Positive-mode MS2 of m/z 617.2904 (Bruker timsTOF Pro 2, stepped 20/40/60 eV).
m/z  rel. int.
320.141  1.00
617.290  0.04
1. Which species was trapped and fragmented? [2M+Na]+
2. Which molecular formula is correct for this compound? C14H23N3O2S
